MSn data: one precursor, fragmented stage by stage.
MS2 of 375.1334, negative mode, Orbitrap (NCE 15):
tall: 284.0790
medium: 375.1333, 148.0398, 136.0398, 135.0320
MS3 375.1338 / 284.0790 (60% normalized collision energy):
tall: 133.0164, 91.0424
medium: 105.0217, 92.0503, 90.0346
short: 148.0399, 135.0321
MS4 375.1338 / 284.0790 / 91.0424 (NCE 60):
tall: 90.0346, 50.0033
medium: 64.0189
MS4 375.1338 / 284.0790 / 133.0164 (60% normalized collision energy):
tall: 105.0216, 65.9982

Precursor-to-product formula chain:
C22H19N2O4-, minus C7H7 gives C15H12N2O4-, minus C9H7NO4 gives C6H5N-
Question: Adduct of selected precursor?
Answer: [M-H]-
Question: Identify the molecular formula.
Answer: C22H20N2O4
Question: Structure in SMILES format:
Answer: c1cc(C=NNc2ccccc2C(=O)O)c(OCc2ccccc2)c(OC)c1
